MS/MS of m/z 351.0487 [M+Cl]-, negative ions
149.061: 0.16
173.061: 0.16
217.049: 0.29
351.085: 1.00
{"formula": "C13H16O9", "class": "Benzene and substituted derivatives / Benzoic acids and derivatives", "name": "Ginnalin C", "smiles": "O=C(OC1COC(CO)C(O)C1O)c1cc(O)c(O)c(O)c1", "main_genus": "Acer", "instrument": "Orbitrap ID-X", "collision_energy": "NCE 20/45/60 merged"}
